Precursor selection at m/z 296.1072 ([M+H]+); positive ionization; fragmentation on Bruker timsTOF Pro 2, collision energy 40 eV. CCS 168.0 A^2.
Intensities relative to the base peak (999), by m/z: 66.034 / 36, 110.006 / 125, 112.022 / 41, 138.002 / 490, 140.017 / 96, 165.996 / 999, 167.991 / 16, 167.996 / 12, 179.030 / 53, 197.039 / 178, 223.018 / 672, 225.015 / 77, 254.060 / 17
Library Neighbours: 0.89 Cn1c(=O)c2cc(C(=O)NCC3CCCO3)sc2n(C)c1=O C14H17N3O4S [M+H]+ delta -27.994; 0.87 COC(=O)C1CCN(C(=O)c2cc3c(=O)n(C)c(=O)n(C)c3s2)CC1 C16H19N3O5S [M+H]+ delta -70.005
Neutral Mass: 295.0991
Formula: C13H17N3O3S
Fragments: 223.018 C9H7N2O3S+; 197.039 C8H9N2O2S+; 179.030 C8H7N2OS+; 165.996 C7H4NO2S+; 66.034 C4H4N+
Groups: amide; thiophene; pyrimidine
Smiles: CC(C)N(C)C(=O)c1cc2c(=O)n(C)c(=O)n(C)c2s1
Name: N,1,3-trimethyl-2,4-dioxo-N-(propan-2-yl)-1H,2H,3H,4H-thieno[2,3-d]pyrimidine-6-carboxamide
